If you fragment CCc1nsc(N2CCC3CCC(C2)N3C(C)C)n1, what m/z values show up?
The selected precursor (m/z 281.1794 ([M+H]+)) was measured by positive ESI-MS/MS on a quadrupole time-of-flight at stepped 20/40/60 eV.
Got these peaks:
82.065 <7> / 84.081 <7> / 88.021 <3> / 110.097 <8> / 126.128 <10> / 130.043 <3> / 142.044 <5> / 167.155 <4> / 194.075 <5> / 222.106 <9> / 239.133 <8> / 281.180 <100>
